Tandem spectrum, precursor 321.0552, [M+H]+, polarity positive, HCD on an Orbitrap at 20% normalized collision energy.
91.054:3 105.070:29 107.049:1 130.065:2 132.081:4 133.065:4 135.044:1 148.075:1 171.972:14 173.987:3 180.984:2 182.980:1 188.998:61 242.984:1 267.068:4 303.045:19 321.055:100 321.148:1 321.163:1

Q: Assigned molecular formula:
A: C16H14Cl2N2O
Q: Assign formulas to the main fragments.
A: 303.045 C16H13Cl2N2+, 188.998 C7H7Cl2N2+, 171.972 C7H4Cl2N+, 133.065 C9H9O+, 105.070 C8H9+
Q: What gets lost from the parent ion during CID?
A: H2O (water) to 303.045
Q: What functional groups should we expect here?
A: amide; benzene ring; aryl chloride
Q: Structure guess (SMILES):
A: O=C(CCc1ccccc1)NN=Cc1cccc(Cl)c1Cl
